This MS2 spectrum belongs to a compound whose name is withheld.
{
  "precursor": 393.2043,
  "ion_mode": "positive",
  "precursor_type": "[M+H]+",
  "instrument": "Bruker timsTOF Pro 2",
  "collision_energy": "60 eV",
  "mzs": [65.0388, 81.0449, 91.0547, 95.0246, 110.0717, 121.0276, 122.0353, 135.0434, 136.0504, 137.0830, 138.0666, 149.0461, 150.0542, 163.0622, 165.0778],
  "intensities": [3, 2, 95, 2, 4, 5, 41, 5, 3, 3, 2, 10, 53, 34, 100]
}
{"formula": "C21H24N6O2", "groups": "amide; aniline nitrogen; benzene ring; pyrazole; pyrimidine", "smiles": "CN(C)c1ncc(NC(=O)C2CCOC2c2cnn(Cc3ccccc3)c2)cn1"}
